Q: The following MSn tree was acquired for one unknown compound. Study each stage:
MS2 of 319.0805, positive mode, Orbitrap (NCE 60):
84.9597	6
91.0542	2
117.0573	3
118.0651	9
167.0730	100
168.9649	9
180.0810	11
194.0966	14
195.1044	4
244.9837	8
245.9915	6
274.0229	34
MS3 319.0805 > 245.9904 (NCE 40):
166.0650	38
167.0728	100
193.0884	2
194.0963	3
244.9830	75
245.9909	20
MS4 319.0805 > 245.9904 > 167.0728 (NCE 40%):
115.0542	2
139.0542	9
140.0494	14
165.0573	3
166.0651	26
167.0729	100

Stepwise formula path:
C16H20BrN2+ -(C4H11N)-> C12H9BrN+ -(Br)-> C12H9N+
Question: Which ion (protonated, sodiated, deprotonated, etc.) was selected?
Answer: [M+H]+
Question: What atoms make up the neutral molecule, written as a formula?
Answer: C16H19BrN2
Question: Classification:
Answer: Pyridines and derivatives / Pheniramines
Question: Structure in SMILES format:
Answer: CN(C)CCC(c1ccc(Br)cc1)c1ccccn1
Question: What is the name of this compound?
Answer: Brompheniramine
